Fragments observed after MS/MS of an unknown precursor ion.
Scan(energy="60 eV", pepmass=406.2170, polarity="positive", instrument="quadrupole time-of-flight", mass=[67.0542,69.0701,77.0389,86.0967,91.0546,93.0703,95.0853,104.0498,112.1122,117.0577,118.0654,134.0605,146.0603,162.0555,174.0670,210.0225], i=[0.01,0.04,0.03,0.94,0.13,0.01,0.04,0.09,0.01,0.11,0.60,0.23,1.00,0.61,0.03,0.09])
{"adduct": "[M+H]+", "neutral_mass": "405.2086", "precursor_ion": "C21H32N3O3S+", "fragments": "146.0603 C9H8NO+; 134.0605 C8H8NO+; 118.0654 C8H8N+; 91.0546 C7H7+; 86.0967 C5H12N+", "diagnostic_ions": "91.0546 = benzyl/tropylium; 77.0389 = phenyl", "formula": "C21H31N3O3S", "rdbe": "8", "groups": "lactam, tertiary amine, sulfonamide, benzene ring, piperidine", "smiles": "O=C1CCc2cc(S(=O)(=O)NCC3(N4CCCCC4)CCCCC3)ccc2N1"}
